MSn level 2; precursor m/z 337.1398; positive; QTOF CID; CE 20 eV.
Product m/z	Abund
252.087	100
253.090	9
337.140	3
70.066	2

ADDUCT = [M+H]+
CANDIDATE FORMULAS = C14H22F2N2O3S (+1.8 ppm), C13H25Cl2F3N2 (-6.4 ppm), C8H23Cl2FN8O (-9.1 ppm); 64 CHNOPSFCl formulas within 10 ppm
FORMULA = C14H22F2N2O3S
FRAGMENTS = 252.087 C10H16F2NO2S+
GROUPS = amide; sulfonamide; pyrrolidine
SMILES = O=C(NC1CC1)C1CCCN1S(=O)(=O)CC1CCCC1(F)F
